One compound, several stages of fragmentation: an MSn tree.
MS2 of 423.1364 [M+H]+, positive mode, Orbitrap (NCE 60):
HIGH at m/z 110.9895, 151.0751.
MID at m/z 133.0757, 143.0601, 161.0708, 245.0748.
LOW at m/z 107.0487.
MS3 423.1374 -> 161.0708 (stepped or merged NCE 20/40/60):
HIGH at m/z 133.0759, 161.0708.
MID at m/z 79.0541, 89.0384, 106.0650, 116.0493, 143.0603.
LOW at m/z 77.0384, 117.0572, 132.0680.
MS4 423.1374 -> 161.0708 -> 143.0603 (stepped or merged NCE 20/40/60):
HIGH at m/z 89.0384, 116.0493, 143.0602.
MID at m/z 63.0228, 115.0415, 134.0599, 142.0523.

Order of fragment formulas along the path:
C23H23N2O4S+ -(C14H14O3S)-> C9H9N2O+ -(H2O)-> C9H7N2+
Based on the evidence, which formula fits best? C23H22N2O4S. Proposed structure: COc1ccc(CC(=O)Nc2ccc3c(c2)N(C(=O)c2cccs2)CC3)cc1OC.
